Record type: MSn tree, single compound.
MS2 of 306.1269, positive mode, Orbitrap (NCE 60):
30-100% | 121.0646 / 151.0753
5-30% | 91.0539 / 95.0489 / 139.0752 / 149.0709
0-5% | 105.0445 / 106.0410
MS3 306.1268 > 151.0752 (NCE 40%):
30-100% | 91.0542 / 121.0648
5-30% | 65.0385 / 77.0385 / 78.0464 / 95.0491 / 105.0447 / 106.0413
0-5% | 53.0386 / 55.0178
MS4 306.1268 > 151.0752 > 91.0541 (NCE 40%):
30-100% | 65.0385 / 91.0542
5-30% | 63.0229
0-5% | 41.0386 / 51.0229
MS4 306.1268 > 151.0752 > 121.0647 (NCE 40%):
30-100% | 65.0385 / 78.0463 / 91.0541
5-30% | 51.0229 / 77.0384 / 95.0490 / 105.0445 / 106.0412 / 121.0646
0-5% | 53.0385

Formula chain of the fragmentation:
C15H20N3O2S+ -(C6H9N3S)-> C9H11O2+ -(C2H4O2)-> C7H7+
C15H20N3O2S+ -(C6H9N3S)-> C9H11O2+ -(CH2O)-> C8H9O+
- What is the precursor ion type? [M+H]+
- Determine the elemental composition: C15H19N3O2S
- Molecular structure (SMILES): COc1ccc(CNc2nc(SC)ncc2C)c(OC)c1
